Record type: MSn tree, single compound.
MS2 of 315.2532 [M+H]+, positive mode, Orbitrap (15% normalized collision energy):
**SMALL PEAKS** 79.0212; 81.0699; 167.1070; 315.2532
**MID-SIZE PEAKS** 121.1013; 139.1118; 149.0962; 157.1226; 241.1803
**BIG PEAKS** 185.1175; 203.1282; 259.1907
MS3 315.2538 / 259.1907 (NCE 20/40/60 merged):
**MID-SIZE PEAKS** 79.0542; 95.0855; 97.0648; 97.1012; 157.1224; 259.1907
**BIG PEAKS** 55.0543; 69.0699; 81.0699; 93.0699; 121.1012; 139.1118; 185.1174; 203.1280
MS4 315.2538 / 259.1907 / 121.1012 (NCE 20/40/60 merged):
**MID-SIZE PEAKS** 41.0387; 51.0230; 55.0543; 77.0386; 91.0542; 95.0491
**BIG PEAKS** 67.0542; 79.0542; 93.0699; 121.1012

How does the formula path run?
C18H35O4+, minus C4H8 gives C14H27O4+, minus C5H14O4 gives C9H13+
Identify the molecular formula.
C18H34O4
Structure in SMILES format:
C(CCCCCC(=O)OCCCC)CCC(=O)OCCCC
Best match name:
Dibutyl sebacate
